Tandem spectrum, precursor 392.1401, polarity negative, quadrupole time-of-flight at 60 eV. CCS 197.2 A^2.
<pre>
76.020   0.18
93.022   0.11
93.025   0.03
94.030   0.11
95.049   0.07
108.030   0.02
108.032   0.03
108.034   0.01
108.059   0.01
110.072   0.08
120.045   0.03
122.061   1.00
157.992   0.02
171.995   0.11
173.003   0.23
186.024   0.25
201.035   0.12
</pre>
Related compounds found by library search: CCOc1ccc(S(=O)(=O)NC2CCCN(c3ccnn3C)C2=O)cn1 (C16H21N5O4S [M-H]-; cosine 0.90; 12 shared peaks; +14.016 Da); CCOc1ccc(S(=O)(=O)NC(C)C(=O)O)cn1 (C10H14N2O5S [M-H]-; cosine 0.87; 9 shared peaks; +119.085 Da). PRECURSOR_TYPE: [M-H]-. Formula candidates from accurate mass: C17H23N5O4S (+0.8 ppm), C16H25ClFN3O5 (+1.8 ppm), C21H15N9 (+5.9 ppm); 118 CHNOPSFCl formulas within 10 ppm. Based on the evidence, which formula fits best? C17H23N5O4S. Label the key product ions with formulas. 186.024 C7H8NO3S-; 173.003 C5H5N2O3S-; 122.061 C7H8NO-. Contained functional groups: lactam; sulfonamide; pyridine; pyrazole. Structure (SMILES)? CCOc1ccc(S(=O)(=O)NC2CCCN(c3cc(C)nn3C)C2=O)cn1.
